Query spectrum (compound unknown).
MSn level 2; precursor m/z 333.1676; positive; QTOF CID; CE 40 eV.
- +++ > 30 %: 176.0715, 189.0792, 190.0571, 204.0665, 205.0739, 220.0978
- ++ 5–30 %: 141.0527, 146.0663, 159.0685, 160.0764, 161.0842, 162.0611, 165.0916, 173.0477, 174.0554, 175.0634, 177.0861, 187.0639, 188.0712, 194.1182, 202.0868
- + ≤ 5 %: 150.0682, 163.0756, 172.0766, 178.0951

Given [M+H]+, one obtains M = 333.1676 - 1.0073 = 332.1603 Da.
Considering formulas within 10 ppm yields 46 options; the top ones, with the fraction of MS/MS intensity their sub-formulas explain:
C10H23F3N6OS -0.9 ppm, 77%
C12H21FN6O4 -1.5 ppm, 62%
C15H20N6O3 +1.9 ppm, 85%
C10H21ClN10O +4.5 ppm, 81%
Taking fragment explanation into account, C15H20N6O3 ranks highest (+1.9 ppm; RDBE 9).
Explained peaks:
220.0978 C12H14NO3+, loss of C3H7N5
204.0665 C11H10NO3+, loss of C4H11N5
188.0712 C11H10NO2+, loss of C4H11N5O
176.0715 C10H10NO2+, loss of C5H11N5O
165.0916 C10H13O2+, loss of C5H8N6O
Solution: 6,7-dimethoxy-N-[(2-methyl-2H-1,2,3,4-tetrazol-5-yl)methyl]-1,2,3,4-tetrahydroisoquinoline-2-carboxamide (C15H20N6O3), SMILES COc1cc2c(cc1OC)CN(C(=O)NCc1nnn(C)n1)CC2.
